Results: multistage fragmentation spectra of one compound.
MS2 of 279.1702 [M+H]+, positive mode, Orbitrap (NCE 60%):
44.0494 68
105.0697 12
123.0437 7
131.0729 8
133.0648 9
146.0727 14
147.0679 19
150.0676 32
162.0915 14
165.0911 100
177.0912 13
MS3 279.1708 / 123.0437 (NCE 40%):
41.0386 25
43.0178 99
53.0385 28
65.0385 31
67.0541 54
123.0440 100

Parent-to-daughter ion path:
C15H23N2O3+, minus C8H16N2O gives C7H7O2+
Q: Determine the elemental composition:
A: C15H22N2O3
Q: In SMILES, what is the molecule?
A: CNCCC(=O)N1CCc2cc(OC)c(OC)cc2C1
